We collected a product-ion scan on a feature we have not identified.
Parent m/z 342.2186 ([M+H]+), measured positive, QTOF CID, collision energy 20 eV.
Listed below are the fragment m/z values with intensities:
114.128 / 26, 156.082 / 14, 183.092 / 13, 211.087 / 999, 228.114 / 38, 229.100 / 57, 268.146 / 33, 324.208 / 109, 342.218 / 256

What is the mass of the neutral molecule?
341.2103
Which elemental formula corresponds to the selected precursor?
C20H28N3O2+
Assign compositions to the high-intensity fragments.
324.208 C20H26N3O+, 268.146 C16H18N3O+, 228.114 C13H14N3O+, 211.087 C13H11N2O+
Q: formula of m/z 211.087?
C13H11N2O+
Which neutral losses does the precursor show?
H2O (water) to 324.208
Give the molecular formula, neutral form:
C20H27N3O2
Q: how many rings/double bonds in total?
9
Notes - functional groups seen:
amide, alcohol, aniline nitrogen, benzene ring, pyridine
Candidate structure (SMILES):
CC(C)C(O)C(CC)NC(=O)c1cccc(NCc2ccccn2)c1
